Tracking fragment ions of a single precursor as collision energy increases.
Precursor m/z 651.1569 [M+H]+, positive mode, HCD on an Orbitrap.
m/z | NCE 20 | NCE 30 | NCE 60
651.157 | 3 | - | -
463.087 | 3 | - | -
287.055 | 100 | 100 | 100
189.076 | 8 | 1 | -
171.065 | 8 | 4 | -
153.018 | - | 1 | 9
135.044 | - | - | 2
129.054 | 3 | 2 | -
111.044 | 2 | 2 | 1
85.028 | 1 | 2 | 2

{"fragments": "287.055 C15H11O6+", "formula": "C29H30O17", "class": "Flavonoid glycosides", "smiles": "CC(=O)OC1C(O)C(C)OC(OC2C(Oc3cc(O)c4c(=O)cc(-c5ccc(O)c(O)c5)oc4c3)OC(C(=O)O)C(O)C2O)C1O"}
